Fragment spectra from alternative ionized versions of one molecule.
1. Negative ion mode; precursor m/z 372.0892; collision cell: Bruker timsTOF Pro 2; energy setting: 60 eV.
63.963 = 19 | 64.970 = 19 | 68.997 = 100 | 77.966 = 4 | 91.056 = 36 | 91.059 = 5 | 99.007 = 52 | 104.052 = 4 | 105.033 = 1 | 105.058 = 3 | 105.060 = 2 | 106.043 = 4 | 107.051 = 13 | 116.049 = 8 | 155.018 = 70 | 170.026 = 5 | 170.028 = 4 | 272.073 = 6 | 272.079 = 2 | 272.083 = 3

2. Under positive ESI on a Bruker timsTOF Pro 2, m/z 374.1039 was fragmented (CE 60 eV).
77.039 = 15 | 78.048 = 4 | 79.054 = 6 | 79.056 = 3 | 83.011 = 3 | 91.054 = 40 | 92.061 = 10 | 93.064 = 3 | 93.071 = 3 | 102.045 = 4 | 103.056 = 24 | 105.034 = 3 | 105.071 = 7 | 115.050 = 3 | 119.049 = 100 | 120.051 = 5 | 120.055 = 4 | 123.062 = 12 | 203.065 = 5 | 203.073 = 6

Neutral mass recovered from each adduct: 373.0965 from 372.0892 as [M-H]-; 373.0966 from 374.1039 as [M+H]+.
1. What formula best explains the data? C17H18F3NO3S
2. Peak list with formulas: from the [M-H]- precursor, 155.018 C7H7O2S-, 99.007 C2H2F3O-, 91.056 C7H7-, 68.997 CF3-, 63.963 O2S-
3. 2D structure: Cc1ccc(S(=O)(=O)NCc2ccc(COCC(F)(F)F)cc2)cc1
